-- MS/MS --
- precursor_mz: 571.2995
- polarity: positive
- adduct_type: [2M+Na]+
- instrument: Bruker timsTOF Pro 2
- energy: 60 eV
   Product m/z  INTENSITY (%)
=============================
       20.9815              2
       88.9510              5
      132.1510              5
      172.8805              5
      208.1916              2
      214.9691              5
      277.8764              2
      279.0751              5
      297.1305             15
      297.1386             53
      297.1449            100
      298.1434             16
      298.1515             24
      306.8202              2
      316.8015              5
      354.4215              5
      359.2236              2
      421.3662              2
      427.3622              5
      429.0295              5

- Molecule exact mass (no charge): 274.1542
- Top-ranked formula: C13H18N6O
- Structural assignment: CCn1ccc(C(=O)N2CCCCC2c2nnc[nH]2)n1
